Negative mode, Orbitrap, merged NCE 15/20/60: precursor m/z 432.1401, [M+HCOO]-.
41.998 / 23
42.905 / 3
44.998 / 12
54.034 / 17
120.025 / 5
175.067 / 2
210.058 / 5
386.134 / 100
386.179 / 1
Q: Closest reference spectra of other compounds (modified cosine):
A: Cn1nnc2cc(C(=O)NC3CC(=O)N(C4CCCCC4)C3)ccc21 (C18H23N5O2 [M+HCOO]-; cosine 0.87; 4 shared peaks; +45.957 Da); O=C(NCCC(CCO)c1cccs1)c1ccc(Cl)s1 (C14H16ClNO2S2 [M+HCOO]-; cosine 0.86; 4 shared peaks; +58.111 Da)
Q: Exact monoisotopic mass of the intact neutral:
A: 387.1417
Q: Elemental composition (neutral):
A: C20H22FN3O2S
Q: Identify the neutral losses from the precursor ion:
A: CH2O2 (formic acid from the adduct) to 386.134
Q: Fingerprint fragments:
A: 41.998 = cyanate
Q: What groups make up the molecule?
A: amide; alcohol; benzene ring; thiophene; pyrazole; aryl fluoride
Q: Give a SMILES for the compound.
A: Cn1nc(-c2ccc(F)cc2)cc1C(=O)NCCC(CCO)c1cccs1
